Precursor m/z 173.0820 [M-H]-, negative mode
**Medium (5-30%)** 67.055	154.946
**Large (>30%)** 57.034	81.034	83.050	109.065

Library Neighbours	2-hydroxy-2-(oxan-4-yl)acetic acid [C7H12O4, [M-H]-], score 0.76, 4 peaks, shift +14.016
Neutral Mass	174.0892
Formula	C8H14O4
Fragments	109.065 C7H9O-, 83.050 C5H7O-, 81.034 C5H5O-, 67.055 C5H7-, 57.034 C3H5O-
Np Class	Fatty acids > Fatty Acids and Conjugates > Dicarboxylic acids
Groups	carboxylic acid
Name	Octanedioic acid
Smiles	O=C(O)CCCCCCC(=O)O
Reported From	Stellaria dichotoma, Rhodiola sacra and 2 more
Instrument	Orbitrap ID-X
Collision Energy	60% (normalized)
